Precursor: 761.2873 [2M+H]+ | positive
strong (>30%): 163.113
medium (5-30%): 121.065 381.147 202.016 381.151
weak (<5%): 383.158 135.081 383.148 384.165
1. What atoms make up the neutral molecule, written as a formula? C18H24N2O5S
2. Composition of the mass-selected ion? C36H49N4O10S2+
3. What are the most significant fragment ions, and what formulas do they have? 202.016 C7H8NO4S+; 163.113 C11H15O+; 121.065 C8H9O+
4. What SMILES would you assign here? CCCOc1ccc(CNC(=O)c2cc(S(=O)(=O)NC)oc2C)c(C)c1
5. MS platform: Bruker timsTOF Pro 2
6. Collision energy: stepped 20/40/60 eV
7. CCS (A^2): 284.8
